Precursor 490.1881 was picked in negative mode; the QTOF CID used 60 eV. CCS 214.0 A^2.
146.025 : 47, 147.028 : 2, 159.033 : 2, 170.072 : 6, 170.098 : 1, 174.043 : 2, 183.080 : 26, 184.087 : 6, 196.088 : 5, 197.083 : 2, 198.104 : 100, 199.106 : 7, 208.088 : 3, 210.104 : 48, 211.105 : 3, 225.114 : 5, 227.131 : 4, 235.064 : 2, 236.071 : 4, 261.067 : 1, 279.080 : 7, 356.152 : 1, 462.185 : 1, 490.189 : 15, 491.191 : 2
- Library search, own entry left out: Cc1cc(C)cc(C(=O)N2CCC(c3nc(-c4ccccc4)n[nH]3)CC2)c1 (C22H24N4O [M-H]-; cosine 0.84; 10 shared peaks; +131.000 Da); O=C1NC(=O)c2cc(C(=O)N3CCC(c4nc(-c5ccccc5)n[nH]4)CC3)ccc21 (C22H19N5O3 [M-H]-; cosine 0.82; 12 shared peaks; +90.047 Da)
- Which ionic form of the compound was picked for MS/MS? [M-H]-
- So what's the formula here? C29H25N5O3
- Assign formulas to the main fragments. 236.071 C15H10NO2-, 225.114 C13H13N4-, 210.104 C13H12N3-, 198.104 C12H12N3-, 196.088 C12H10N3-, 183.080 C13H11O-, 170.072 C10H8N3-, 146.025 C8H4NO2-
- Which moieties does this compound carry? amide, imide, benzene ring, piperidine
- Proposed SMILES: c1ccccc1-c1n[nH]c(C2CCN(C(=O)c3cccc(CN4C(=O)c5ccccc5C4=O)c3)CC2)n1
